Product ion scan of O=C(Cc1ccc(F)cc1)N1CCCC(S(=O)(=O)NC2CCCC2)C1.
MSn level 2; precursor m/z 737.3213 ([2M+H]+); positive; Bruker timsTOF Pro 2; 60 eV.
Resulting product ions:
220.113:100[C13H15FNO+] 84.081:41[C5H10N+] 301.102:26[C13H18FN2O3S+] 233.136:18 369.164:17[C18H26FN2O3S+]
